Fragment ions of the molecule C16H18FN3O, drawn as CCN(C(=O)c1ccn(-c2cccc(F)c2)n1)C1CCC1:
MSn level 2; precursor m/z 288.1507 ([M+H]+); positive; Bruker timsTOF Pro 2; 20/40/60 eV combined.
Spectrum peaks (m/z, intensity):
- +++ (above 30% of base peak): 189.0465 [C10H6FN2O+] 234.1042 [C12H13FN3O+]
- ++ (5-30%): 107.0300 134.0409 160.0442 [C9H5FN2+] 288.1510 [C16H19FN3O+]
- + (below 5%): 95.0298 [C6H4F+] 114.0347 141.0455 188.0620 [C10H7FN3+]
CCS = 167.4
